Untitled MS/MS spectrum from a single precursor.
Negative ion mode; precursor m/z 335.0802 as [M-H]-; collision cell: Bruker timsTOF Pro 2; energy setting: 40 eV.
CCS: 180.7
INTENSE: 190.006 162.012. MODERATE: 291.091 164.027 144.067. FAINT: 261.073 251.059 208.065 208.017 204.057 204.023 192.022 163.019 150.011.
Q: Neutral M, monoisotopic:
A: 336.0877
Q: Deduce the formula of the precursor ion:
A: C16H16ClN2O4-
Q: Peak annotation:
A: 291.091 C15H16ClN2O2-; 251.059 C12H12ClN2O2-; 192.022 C10H7ClNO-; 190.006 C10H5ClNO-; 164.027 C9H7ClN-; 162.012 C9H5ClN-; 144.067 C6H10NO3-
Q: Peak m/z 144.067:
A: C6H10NO3-
Q: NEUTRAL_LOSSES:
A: CO2 (carbon dioxide) to 291.091
Q: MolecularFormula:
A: C16H17ClN2O4
Q: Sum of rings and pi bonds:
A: 9
Q: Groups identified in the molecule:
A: carboxylic acid, amide, benzene ring, indole, morpholine, aryl chloride
Q: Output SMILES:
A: O=C(O)CC1CN(C(=O)Cc2c[nH]c3cc(Cl)ccc23)CCO1
Q: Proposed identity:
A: 2-{4-[2-(6-chloro-1H-indol-3-yl)acetyl]morpholin-2-yl}acetic acid
